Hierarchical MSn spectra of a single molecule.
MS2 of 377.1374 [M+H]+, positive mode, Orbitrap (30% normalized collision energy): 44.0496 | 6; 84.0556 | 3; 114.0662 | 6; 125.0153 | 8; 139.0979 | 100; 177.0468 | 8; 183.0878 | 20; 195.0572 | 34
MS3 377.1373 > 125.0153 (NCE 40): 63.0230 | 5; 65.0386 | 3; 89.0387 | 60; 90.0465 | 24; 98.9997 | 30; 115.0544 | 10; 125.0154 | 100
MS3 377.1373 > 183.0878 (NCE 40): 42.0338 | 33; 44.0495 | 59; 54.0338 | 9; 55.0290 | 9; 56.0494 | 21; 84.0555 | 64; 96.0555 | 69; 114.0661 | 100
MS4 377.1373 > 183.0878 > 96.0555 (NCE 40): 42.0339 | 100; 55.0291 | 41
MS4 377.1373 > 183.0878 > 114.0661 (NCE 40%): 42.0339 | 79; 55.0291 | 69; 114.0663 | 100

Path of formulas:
C18H22ClN4O3+ -(C11H16N4O3)-> C7H6Cl+
C18H22ClN4O3+ -(C11H11ClO)-> C7H11N4O2+ -(C3H5NO2)-> C4H6N3+
Formula	C18H21ClN4O3
Name	7-[4-(4-chlorophenyl)-3-methylbutanoyl]-3-methyl-5H,6H,7H,8H-[1,2,4]triazolo[4,3-a]pyrazine-6-carboxylic acid
Smiles	Cc1nnc2n1CC(C(=O)O)N(C(=O)CC(C)Cc1ccc(Cl)cc1)C2
